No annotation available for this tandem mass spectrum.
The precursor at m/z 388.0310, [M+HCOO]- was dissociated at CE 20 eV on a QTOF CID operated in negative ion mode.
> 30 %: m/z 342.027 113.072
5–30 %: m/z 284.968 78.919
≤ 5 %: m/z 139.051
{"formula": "C13H15BrFN3O2", "smiles": "N(CC=C)C(=O)CNC(=O)NCc1ccc(F)cc1Br"}
